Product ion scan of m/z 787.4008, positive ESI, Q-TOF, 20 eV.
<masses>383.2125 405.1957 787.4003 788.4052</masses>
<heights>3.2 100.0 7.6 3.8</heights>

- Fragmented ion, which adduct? [2M+Na]+
- Molecular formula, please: C23H27FN2O2
